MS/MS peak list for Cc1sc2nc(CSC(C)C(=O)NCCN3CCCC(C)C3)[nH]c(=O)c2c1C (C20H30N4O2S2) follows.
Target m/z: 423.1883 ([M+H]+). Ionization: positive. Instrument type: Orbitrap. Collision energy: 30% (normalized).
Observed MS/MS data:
m/e|norm. int.|assignment
100.0753|13|C5H10NO+
100.1117|7|C6H14N+
112.1120|2|C7H14N+
126.1274|2|C8H16N+
130.0318|16|C5H8NOS+
143.1539|3|C8H19N2+
195.0585|9|C9H11N2OS+
208.0717|3|
225.0153|9|C9H9N2OS2+
229.1370|100|C11H21N2OS+
324.0840|4|C14H18N3O2S2+
423.1895|6|C20H31N4O2S2+
